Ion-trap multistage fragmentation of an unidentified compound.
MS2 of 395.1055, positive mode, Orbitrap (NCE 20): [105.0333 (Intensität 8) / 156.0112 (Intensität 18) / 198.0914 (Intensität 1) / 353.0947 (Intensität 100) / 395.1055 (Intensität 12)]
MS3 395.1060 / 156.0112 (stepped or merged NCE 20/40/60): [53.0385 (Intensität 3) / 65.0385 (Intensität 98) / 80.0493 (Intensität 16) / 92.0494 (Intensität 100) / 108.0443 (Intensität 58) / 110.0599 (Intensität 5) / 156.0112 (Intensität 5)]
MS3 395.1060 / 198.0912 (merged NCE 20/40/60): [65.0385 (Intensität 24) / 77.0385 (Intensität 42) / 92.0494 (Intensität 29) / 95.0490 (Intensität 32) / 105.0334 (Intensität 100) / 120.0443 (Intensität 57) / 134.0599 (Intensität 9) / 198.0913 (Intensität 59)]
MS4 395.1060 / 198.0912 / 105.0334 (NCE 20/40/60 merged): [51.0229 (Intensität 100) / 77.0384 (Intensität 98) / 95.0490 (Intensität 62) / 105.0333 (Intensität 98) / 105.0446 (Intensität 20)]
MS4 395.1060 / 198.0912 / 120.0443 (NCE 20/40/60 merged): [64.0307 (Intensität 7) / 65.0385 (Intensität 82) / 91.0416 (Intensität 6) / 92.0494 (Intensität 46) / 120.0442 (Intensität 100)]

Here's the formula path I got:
C21H19N2O4S+, minus C15H13NO2 gives C6H6NO2S+
C21H19N2O4S+, minus C8H7NO3S gives C13H12NO+, minus C6H7N gives C7H5O+
C21H19N2O4S+, minus C8H7NO3S gives C13H12NO+, minus C6H6 gives C7H6NO+
- Anyone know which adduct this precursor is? [M+H]+
- Elemental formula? C21H18N2O4S
- Please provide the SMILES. c1ccccc1C(=O)c1ccc(NS(=O)(=O)c2ccc(NC(C)=O)cc2)cc1
- Name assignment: N-[4-[(4-benzoylphenyl)sulfamoyl]phenyl]acetamide
